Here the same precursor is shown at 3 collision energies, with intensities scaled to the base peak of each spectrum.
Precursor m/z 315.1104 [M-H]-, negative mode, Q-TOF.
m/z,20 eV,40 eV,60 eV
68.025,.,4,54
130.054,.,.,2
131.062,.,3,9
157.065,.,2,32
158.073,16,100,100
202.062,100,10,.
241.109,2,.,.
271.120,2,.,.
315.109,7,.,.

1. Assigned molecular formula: C15H16N4O4
2. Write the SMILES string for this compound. Cc1cc(C(=O)N2CCOCC2C(=O)O)ccc1-n1cncn1
